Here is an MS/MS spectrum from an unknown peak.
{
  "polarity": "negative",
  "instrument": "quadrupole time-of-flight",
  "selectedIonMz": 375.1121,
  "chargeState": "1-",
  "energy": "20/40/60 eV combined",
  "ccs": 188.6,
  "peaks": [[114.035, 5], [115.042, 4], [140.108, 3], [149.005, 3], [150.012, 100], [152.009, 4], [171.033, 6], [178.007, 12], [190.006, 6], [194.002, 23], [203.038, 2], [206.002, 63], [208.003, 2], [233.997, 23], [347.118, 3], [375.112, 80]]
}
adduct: [M-H]-
formula: C19H21ClN2O4
smiles: O=C(OCC(=O)N1CCOC2CCCCC21)c1cc2cc(Cl)ccc2[nH]1
